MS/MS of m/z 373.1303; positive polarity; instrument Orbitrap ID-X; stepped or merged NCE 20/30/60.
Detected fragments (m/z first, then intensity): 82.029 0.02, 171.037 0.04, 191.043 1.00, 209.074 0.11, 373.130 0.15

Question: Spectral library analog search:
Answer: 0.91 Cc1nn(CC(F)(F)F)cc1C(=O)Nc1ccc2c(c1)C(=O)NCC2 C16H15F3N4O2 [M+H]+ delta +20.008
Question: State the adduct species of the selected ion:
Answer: [M+H]+
Question: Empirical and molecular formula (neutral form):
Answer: C16H19F3N4OS
Question: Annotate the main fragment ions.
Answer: 209.074 C10H13N2OS+, 191.043 C7H6F3N2O+, 171.037 C7H5F2N2O+
Question: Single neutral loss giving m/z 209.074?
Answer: C6H7F3N2
Question: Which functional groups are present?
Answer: amide, piperidine, pyrazole, thiazole, trifluoromethyl
Question: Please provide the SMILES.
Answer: Cc1cnc(C2CCN(C(=O)c3cn(CC(F)(F)F)nc3C)CC2)s1
